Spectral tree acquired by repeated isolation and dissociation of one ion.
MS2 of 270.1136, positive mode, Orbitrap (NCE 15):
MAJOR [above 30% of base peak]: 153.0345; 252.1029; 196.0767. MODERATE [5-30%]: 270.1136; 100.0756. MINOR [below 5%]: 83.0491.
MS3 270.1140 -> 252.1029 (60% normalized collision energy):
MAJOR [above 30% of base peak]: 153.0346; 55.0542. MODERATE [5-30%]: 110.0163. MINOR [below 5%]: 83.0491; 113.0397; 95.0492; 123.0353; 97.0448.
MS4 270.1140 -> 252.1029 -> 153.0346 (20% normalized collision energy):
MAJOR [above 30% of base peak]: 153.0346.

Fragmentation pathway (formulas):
C13H17FNO4+ -(H2O)-> C13H15FNO3+ -(C5H9NO)-> C8H6FO2+
ADDUCT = [M+H]+
FORMULA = C13H16FNO4
NAME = 3-[(2-fluoro-4-methoxyphenyl)formamido]-2-methylbutanoic acid
SMILES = COc1ccc(C(=O)NC(C)C(C)C(=O)O)c(F)c1
